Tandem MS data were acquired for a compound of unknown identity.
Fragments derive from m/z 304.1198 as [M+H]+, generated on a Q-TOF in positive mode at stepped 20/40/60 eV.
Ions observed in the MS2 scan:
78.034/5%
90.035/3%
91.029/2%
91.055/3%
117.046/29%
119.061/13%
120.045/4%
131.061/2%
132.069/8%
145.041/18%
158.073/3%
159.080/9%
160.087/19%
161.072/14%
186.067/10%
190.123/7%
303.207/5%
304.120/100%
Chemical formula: C17H13N5O. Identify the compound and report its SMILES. O=C(Nc1ccc(-c2ncc[nH]2)cc1)c1ccc2nccn2c1.
